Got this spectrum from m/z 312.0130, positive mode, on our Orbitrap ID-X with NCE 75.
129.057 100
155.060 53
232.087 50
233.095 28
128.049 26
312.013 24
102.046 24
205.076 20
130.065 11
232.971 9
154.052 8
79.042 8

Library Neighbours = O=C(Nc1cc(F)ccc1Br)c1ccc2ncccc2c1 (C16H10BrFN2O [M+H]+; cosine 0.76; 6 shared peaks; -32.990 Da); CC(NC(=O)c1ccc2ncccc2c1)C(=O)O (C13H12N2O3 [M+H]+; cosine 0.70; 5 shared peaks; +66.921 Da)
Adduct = [M+H]+
Formula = C15H10BrN3
Rdbe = 12
Smiles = Brc1cc(-c2ccccn2)nc(-c2ccccn2)c1
Name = 4'-Bromo-2,2':6',2''-terpyridine
